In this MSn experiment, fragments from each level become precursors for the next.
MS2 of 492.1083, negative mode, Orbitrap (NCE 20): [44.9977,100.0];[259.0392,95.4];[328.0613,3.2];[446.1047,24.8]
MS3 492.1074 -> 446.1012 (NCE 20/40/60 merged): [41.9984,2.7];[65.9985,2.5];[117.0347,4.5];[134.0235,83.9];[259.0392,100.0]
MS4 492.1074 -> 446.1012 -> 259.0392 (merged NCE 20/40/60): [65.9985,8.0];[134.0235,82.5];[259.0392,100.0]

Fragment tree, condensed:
C24H19ClN5O5- -(CH2O2)-> C23H17ClN5O3- -(C11H9NO2)-> C12H8ClN4O-
- Which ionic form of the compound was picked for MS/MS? [M+HCOO]-
- What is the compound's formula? C23H18ClN5O3
- Compound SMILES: c1ccc2oc(C(=O)NCCn3ncc4c(=O)n(Cc5cccc(Cl)c5)cnc43)cc2c1
